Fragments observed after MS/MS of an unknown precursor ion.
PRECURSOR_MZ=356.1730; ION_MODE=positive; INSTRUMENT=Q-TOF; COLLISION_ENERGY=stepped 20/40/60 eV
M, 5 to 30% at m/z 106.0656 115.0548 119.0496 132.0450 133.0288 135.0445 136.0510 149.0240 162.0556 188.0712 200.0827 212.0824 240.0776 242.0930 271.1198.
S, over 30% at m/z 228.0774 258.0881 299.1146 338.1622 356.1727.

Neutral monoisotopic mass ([M+H]+): 356.1730 - 1.0073 = 355.1657 Da
46 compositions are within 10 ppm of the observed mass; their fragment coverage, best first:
C18H21N5O3 +3.6 ppm, 100%
C13H22ClN9O +6.0 ppm, 93%
C15H25ClF3N3O +5.3 ppm, 80%
C12H22N9O2P +6.5 ppm, 76%
C18H21N5O3 accounts for the largest share of fragment intensity and is selected (+3.6 ppm, RDBE 11).
Peak-by-peak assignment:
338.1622 C18H20N5O2+, loss of water (H2O)
299.1146 C15H15N4O3+, loss of C3H7N
271.1198 C14H15N4O2+, loss of C4H7NO
242.0930 C13H12N3O2+, loss of C5H10N2O
228.0774 C12H10N3O2+, loss of C6H12N2O
188.0712 C11H10NO2+, loss of C7H12N4O
162.0556 C9H8NO2+, loss of C9H14N4O
Fragment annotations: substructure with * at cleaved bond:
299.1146 *C(=O)c1cccc(C(=O)Nc2cc(C)n(CC(=O)NC)n2)c1
271.1198 *c1cccc(C(=O)Nc2cc(C)n(CC(=O)NC)n2)c1
228.0774 *C(=O)c1cccc(C(=O)Nc2cc(C)n(*)n2)c1
188.0712 *C(=O)c1cccc(C(=O)NC2CC2)c1
The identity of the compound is CNC(=O)Cn1nc(NC(=O)c2cccc(C(=O)NC3CC3)c2)cc1C, formula C18H21N5O3.
